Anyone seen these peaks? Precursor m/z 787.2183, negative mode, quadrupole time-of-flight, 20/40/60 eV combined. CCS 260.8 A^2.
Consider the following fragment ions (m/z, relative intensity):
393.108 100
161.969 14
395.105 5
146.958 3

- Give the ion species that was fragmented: [2M-H]-
- Neutral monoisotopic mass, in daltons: 394.1133
- Formula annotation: C17H22N4O3S2
- Which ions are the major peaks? 161.969 C4H4NO2S2-, 146.958 C4H3O2S2-
- Deduced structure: Cn1nc2c(c1NC(=O)C1CCN(S(=O)(=O)c3cccs3)CC1)CCC2
- Record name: N-{2-methyl-2H,4H,5H,6H-cyclopenta[c]pyrazol-3-yl}-1-(thiophene-2-sulfonyl)piperidine-4-carboxamide
